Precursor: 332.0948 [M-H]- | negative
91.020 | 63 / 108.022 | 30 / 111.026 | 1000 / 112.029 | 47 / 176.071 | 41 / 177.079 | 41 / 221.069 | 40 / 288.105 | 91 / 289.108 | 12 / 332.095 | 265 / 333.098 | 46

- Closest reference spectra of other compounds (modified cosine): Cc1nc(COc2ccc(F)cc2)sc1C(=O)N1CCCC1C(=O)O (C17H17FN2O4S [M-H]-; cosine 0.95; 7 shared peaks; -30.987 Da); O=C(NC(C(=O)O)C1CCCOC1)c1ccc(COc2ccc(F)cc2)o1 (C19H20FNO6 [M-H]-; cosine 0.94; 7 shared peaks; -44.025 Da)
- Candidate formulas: C17H16FNO5 (+2.5 ppm), C17H17ClFN3O (-7.0 ppm), C15H16ClN5O2 (+8.5 ppm); 69 CHNOPSFCl formulas within 10 ppm
- Empirical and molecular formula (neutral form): C17H16FNO5
- Any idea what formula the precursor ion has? C17H15FNO5-
- Determine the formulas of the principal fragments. 288.105 C16H15FNO3-; 221.069 C11H11NO4-; 177.079 C10H11NO2-; 176.071 C10H10NO2-; 111.026 C6H4FO-
- Give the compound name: (2R)-1-{5-[(4-fluorophenoxy)methyl]furan-2-carbonyl}pyrrolidine-2-carboxylic acid
- In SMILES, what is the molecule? O=C(O)C1CCCN1C(=O)c1ccc(COc2ccc(F)cc2)o1
- Instrument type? Bruker timsTOF Pro 2
- Energy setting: 20/40/60 eV combined
- Collision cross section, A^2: 173.5
